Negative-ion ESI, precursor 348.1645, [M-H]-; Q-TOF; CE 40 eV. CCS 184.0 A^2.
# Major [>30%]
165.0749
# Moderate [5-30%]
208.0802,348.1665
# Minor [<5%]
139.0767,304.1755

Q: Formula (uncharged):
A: C19H27NO3S
Q: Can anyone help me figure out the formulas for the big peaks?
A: 208.0802 C11H14NOS-; 165.0749 C10H13S-; 139.0767 C8H11O2-
Q: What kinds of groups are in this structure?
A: carboxylic acid, amide, thiophene
Q: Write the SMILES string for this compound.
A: O=C(NC1CCCC(C(=O)O)CC1)c1csc(C2CCCCC2)c1
